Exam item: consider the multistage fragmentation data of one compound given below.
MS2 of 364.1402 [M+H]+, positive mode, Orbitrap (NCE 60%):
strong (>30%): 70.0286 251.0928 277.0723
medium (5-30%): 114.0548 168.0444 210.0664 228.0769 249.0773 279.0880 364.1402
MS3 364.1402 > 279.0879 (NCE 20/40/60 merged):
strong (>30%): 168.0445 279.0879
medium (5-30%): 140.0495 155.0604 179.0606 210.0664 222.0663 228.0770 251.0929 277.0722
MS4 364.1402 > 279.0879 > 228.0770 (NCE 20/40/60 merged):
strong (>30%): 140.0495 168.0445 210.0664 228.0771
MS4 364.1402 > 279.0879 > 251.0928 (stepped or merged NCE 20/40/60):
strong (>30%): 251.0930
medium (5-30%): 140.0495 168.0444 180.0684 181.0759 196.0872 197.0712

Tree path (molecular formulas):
C19H18N5O3+ -(C4H7NO)-> C15H11N4O2+ -(C3HN)-> C12H10N3O2+
C19H18N5O3+ -(C4H7NO)-> C15H11N4O2+ -(CO)-> C14H11N4O+
What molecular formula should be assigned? C19H17N5O3. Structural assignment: c1cc2ncc(C(=O)N3CCOCC3)n2cc1-c1ccc2oc(N)nc2c1. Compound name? Serabelisib.
